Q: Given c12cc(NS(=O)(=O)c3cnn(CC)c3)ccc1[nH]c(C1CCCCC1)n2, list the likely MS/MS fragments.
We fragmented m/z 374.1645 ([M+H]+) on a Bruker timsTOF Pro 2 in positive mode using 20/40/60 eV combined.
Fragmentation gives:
strong (>30%): 215.142 374.165
medium (5-30%): 172.087 146.071
weak (<5%): 133.064 188.131 145.071 214.134
